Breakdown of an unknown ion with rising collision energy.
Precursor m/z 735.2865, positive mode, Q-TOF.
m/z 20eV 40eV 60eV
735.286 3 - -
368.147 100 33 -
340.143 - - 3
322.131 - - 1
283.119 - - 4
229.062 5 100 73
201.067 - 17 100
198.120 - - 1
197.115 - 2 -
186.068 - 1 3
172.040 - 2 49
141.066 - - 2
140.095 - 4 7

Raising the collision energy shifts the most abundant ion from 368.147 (C17H18N7O3+) to 201.067 (C11H9N2O2+).
ADDUCT	[2M+H]+
FRAGMENTS	368.147 C17H18N7O3+, 229.062 C12H9N2O3+, 201.067 C11H9N2O2+, 172.040 C10H6NO2+
FORMULA	C17H17N7O3
SMILES	O=C(NCC(=O)N1CCC(c2nn[nH]n2)C1)c1cnc2ccccc2c1O
